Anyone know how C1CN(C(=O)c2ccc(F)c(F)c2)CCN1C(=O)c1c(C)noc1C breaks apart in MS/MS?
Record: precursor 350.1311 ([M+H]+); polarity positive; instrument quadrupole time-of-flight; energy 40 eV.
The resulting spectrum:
82.0290 [771] = C4H4NO+; 113.0201 [268] = C6H3F2+; 124.0396 [646] = C6H6NO2+; 141.0152 [999] = C7H3F2O+
